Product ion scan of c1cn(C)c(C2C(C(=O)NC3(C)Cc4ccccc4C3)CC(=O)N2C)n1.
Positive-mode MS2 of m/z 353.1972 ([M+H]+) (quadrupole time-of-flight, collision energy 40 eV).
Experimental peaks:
**abundant [> 30 %]** 83.061 [C4H7N2+]; 98.060 [C5H8NO+]; 121.077 [C7H9N2+]; 131.086 [C10H11+]; 149.072 [C8H9N2O+]
**less abundant [5–30 %]** 91.055 [C7H7+]; 124.040 [C6H6NO2+]; 124.088 [C6H10N3+]; 178.098 [C9H12N3O+]; 180.114 [C9H14N3O+]; 192.077 [C9H10N3O2+]; 206.093 [C10H12N3O2+]
